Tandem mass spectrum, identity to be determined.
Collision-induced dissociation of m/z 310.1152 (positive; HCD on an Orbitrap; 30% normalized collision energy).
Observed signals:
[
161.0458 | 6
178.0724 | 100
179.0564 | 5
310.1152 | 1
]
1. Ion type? [M+H]+
2. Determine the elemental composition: C12H15N5O5
3. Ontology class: Nucleosides, nucleotides, and analogues / Pyrrolopyrimidine nucleosides and nucleotides
4. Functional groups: amide; alcohol; pyrimidine
5. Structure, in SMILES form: n1cnc2c(c(C(N)=O)cn2C2OC(CO)C(O)C2O)c1N
6. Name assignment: sangivamycin
